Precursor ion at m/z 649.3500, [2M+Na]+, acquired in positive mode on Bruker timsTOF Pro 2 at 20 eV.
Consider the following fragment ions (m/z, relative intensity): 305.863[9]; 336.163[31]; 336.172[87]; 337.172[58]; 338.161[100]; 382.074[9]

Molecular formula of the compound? C18H23N3O2.
